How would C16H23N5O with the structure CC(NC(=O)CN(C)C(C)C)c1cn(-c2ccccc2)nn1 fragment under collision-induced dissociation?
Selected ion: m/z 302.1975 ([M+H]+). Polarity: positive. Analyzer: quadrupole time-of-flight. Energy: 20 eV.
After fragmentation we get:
STRONG [above 30% of base peak]: 86.0965; 302.1981 | MEDIUM [5-30%]: 144.0814; 162.0921 | WEAK [below 5%]: 113.1074; 229.1092; 189.1144; 131.1186
